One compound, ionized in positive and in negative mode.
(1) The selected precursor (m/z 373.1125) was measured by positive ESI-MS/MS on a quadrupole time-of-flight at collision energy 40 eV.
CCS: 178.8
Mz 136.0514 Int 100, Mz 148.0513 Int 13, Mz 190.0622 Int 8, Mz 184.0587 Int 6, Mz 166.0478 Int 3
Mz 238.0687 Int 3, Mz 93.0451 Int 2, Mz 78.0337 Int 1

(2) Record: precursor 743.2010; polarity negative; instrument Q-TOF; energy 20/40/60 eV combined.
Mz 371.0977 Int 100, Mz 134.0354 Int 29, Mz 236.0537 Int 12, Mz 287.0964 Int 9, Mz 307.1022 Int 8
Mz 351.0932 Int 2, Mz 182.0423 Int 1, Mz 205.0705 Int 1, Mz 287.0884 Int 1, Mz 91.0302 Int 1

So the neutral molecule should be 372.1052 from 373.1125 as [M+H]+; 372.1041 from 743.2010 as [2M-H]-.
From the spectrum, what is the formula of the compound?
C15H15F3N4O4
List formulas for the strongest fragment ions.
from the [M+H]+ precursor, 184.0587 C6H9F3NO2+, 166.0478 C6H7F3NO+
Propose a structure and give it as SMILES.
O=C(O)C1CN(C(=O)CCn2nc3ccccn3c2=O)CC1C(F)(F)F
